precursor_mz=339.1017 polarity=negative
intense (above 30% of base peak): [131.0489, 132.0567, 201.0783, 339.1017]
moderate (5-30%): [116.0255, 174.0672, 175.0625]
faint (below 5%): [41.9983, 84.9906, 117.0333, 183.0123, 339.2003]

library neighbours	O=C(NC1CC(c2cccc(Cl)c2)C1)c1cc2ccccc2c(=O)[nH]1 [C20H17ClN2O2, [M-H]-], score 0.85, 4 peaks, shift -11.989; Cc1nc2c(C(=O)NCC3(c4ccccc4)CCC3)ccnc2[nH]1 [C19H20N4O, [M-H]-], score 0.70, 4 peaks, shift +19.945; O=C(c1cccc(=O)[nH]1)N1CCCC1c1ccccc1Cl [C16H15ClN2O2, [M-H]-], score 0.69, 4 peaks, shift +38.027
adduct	[M-H]-
formula	C18H17ClN4O
diagnostic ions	41.9983 = cyanate
groups	amide; benzene ring; pyridine; imidazole; aryl chloride
smiles	Cc1nc2nccc(C(=O)NC3CC(c4ccc(Cl)cc4)C3)c2[nH]1
name	2-methyl-N-[(1r,3r)-3-(4-chlorophenyl)cyclobutyl]-3H-imidazo[4,5-b]pyridine-7-carboxamide
instrument	Orbitrap ID-X, MSn scans merged into one pseudo-MS2
collision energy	merged NCE 20/40/45/60
